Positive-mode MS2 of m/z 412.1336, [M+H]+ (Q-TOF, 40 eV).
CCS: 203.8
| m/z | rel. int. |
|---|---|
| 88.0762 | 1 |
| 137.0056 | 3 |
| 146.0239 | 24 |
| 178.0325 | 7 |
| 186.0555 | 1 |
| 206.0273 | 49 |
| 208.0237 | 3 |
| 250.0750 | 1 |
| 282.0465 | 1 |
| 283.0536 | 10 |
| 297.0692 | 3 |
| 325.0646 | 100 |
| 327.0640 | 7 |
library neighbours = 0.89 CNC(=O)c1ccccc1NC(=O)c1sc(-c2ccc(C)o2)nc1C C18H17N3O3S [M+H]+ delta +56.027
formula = C21H21N3O4S
neutral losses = C4H9NO (morpholine) to 325.0646
groups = amide, benzene ring, morpholine, furan, thiazole
smiles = Cc1ccc(-c2nc(C)c(C(=O)Nc3ccccc3C(=O)N3CCOCC3)s2)o1
name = 4-methyl-2-(5-methylfuran-2-yl)-N-[2-(morpholine-4-carbonyl)phenyl]-1,3-thiazole-5-carboxamide
